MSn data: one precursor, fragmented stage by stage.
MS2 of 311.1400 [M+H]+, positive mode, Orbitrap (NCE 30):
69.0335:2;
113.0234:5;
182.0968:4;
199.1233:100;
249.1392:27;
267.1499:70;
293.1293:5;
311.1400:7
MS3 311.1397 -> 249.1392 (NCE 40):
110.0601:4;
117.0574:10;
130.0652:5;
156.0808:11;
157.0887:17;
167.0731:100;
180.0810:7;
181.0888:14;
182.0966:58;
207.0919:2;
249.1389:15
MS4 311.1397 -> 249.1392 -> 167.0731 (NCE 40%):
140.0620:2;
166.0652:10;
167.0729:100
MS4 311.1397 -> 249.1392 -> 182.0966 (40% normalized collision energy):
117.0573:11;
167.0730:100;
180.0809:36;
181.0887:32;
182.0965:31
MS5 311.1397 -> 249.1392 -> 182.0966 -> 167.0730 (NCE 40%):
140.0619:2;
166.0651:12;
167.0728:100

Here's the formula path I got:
C18H19N2O3+ -(CH2O3)-> C17H17N2+ -(C5H8N)-> C12H9N+
C18H19N2O3+ -(CH2O3)-> C17H17N2+ -(C4H5N)-> C13H12N+ -(CH3)-> C12H9N+
formula: C18H18N2O3
smiles: Cc1ccc(Cc2ccccn2)cc1NC(=O)C1(C(=O)O)CC1
